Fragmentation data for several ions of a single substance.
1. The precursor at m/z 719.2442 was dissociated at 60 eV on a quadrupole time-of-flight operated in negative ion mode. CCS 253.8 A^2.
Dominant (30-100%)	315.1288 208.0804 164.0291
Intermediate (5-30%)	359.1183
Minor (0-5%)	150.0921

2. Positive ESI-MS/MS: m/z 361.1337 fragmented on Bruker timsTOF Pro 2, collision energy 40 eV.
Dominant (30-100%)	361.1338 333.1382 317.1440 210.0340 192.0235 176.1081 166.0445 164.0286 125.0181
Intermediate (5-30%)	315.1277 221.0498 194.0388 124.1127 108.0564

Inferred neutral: 360.1257 from 719.2442 as [2M-H]-, 360.1264 from 361.1337 as [M+H]+
Assigned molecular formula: C17H20N4O3S
What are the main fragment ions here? from the [M+H]+ precursor, 333.1382 C16H21N4O2S+; 317.1440 C16H21N4OS+; 192.0235 C8H6N3OS+; 166.0445 C7H8N3S+; 164.0286 C7H6N3S+
In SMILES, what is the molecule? s1c(C(=O)N2C(C(=O)O)CC3CCCCC32)cnc1-c1cnn(C)c1
